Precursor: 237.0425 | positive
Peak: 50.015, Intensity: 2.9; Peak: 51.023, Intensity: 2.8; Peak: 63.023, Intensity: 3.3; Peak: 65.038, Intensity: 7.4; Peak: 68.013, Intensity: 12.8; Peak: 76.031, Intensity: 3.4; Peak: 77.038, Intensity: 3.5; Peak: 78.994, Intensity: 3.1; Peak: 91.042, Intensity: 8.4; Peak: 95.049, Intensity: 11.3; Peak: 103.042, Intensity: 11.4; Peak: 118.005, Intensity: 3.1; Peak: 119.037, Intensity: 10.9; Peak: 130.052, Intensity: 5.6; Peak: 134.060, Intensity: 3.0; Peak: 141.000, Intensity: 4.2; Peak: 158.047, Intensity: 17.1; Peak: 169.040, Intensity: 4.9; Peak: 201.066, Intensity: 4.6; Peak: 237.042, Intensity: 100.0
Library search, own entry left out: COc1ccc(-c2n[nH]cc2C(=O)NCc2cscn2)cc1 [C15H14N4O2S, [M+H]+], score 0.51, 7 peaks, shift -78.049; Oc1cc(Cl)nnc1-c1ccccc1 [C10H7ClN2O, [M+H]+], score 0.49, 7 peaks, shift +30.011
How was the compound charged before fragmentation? [M+H]+
Formulas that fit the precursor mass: C11H9ClN2O2 (-0.1 ppm), C9H5FN4O3 (+2.8 ppm), C5H10F2O8 (+3.6 ppm), C8H10ClFN2O3 (-5.0 ppm); 13 CHNOPSFCl formulas within 5 ppm
Best-fit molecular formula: C11H9ClN2O2
Determine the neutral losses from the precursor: ClH (hydrogen chloride) to 201.066
Tentative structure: COc1cc(Cl)nn(-c2ccccc2)c1=O
Instrument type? Orbitrap ID-X, MSn scans merged into one pseudo-MS2
Energy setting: stepped or merged NCE 20/40/45/60
